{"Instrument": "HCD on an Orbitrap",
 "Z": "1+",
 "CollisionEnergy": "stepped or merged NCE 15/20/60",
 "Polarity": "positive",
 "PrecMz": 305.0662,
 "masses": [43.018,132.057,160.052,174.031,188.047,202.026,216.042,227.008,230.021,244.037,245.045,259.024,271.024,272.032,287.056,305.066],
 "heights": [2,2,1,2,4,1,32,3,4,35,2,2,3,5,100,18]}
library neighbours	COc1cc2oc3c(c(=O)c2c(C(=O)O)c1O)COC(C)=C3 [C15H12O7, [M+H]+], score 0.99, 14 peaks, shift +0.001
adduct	[M+H-H2O]+
candidate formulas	C8H20ClFN4O2S2 (-1.7 ppm), C15H14O8 (+1.9 ppm), C13H19FO4S2 (-4.3 ppm); 39 CHNOPSFCl formulas within 5 ppm
formula	C15H14O8
class	Organoheterocyclic compounds > Benzopyrans > 1-benzopyrans
smiles	COC(=O)c1c(O)c(O)cc2oc3c(c(=O)c12)COC(C)(O)C3
